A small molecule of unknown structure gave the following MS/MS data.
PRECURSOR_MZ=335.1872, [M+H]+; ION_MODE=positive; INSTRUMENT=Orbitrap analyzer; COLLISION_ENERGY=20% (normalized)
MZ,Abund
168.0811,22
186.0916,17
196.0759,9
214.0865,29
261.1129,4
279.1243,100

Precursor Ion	C20H23N4O+
Fragments	279.1243 C16H15N4O+, 261.1129 C16H13N4+, 196.0759 C13H10NO+, 168.0811 C12H10N+
Neutral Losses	C4H8 (butene) to 279.1243
Formula	C20H22N4O
Groups	amide; benzene ring; pyridine; pyrazole
Smiles	n1c(C(=O)Nc2ccnn2C(C)(C)C)c(C2CC2)cc2ccccc12
